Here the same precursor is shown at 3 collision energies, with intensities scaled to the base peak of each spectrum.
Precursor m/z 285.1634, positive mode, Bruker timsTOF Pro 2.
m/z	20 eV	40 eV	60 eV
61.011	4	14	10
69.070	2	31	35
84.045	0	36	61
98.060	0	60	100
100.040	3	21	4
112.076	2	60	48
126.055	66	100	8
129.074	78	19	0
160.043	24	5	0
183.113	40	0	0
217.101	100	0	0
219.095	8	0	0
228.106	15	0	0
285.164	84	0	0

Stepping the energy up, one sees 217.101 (C9H17N2O2S+) lose its lead to 98.060 (C5H8NO+).
ADDUCT: [M+H]+
FRAGMENTS: 228.106 C11H18NO2S+, 217.101 C9H17N2O2S+, 183.113 C9H15N2O2+, 160.043 C6H10NO2S+, 129.074 C7H13S+, 126.055 C6H8NO2+, 112.076 C6H10NO+, 100.040 C4H6NO2+
FORMULA: C14H24N2O2S
SMILES: CCN1CC(C(=O)NCCSC2CCCC2)CC1=O
